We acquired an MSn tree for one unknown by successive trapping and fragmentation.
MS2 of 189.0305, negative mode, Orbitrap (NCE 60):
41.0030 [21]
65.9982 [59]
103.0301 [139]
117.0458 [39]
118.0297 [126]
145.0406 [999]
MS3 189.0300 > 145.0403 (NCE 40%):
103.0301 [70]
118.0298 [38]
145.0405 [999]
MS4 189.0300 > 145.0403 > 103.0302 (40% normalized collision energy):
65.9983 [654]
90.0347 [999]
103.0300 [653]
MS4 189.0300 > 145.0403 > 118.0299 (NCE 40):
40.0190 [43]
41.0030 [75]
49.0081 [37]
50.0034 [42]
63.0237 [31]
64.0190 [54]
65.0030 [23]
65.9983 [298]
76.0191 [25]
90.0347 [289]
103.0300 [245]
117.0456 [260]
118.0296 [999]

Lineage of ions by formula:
C9H5N2O3- -(CO2)-> C8H5N2O- -(C2H2O)-> C6H3N2-
C9H5N2O3- -(CO2)-> C8H5N2O- -(CHN)-> C7H4NO-
1. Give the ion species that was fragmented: [M-H]-
2. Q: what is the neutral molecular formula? C9H6N2O3
3. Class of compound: Diazanaphthalenes
4. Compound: 4-HYDROXY-1,6-NAPHTHYRIDINE-3-CARBOXYLIC ACID
5. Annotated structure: O=C(O)c1c[nH]c2ccncc2c1=O
